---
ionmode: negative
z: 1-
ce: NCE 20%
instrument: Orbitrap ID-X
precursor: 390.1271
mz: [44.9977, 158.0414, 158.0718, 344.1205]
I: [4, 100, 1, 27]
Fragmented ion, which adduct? [M+HCOO]-
Neutral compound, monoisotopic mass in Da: 345.1289
Identify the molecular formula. C18H17F2N3O2
What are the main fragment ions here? 344.1205 C18H16F2N3O2-
Structural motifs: urea, benzene ring, indole
Molecular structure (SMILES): CCn1cc(NC(=O)Nc2ccc(OC(F)F)cc2)c2ccccc21
